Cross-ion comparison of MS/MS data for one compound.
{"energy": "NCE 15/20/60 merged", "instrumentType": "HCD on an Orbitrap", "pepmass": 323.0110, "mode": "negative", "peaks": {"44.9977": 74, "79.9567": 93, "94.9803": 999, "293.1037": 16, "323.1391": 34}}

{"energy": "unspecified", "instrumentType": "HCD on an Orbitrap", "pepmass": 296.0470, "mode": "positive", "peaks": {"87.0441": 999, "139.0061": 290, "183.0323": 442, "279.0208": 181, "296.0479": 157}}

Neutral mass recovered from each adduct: 278.0128 from 323.0110 as [M+HCOO]-, 278.0132 from 296.0470 as [M+NH4]+.
formula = C6H14O8S2
fragments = from the [M+HCOO]- precursor, 94.9803 CH3O3S-; 79.9567 O3S-
smiles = CS(=O)(=O)OCC(O)C(O)COS(C)(=O)=O
name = Treosulfan
